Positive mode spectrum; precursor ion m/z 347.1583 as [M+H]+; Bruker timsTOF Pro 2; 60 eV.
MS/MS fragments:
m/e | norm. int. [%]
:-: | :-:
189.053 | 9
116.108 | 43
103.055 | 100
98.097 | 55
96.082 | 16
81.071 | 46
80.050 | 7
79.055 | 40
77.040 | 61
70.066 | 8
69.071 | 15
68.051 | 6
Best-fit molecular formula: C16H21F3N2O3. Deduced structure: CC1CN(C(=O)NCCc2ccc(OC(F)(F)F)cc2)CC1CO.
